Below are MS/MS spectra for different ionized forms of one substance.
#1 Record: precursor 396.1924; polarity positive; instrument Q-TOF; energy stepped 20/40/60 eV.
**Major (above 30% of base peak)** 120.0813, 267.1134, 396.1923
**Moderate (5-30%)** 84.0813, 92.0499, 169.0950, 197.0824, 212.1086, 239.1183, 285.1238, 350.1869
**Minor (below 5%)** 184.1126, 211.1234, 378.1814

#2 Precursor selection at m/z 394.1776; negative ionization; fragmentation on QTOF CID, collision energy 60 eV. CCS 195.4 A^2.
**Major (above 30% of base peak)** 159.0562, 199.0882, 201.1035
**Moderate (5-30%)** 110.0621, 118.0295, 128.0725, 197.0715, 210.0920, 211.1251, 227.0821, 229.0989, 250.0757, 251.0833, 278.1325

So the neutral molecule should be 395.1851 from 396.1924 as [M+H]+, 395.1849 from 394.1776 as [M-H]-.
formula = C22H25N3O4
fragments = from the [M+H]+ precursor, 285.1238 C16H17N2O3+, 267.1134 C16H15N2O2+, 239.1183 C15H15N2O+, 120.0813 C8H10N+, 92.0499 C6H6N+
smiles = CC(C)(C(=O)Nc1cccc(C(=O)N2CCCCC2C(=O)O)c1)c1cccnc1
name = 1-{3-[2-methyl-2-(pyridin-3-yl)propanamido]benzoyl}piperidine-2-carboxylic acid
